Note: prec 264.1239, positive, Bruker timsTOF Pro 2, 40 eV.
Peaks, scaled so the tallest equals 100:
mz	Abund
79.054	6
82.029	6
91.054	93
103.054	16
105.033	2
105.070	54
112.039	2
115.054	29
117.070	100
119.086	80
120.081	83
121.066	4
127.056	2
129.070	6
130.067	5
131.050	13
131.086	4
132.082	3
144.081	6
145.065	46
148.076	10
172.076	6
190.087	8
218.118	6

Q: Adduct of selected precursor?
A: [M+H]+
Q: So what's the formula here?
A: C14H17NO4
Q: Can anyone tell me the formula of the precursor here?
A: C14H18NO4+
Q: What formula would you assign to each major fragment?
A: 145.065 C10H9O+; 120.081 C8H10N+; 119.086 C9H11+; 117.070 C9H9+; 115.054 C9H7+; 105.070 C8H9+; 103.054 C8H7+; 91.054 C7H7+
Q: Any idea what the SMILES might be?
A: C1(C)(c2ccccc2)CC(=O)N(CC(O)CO)C1=O
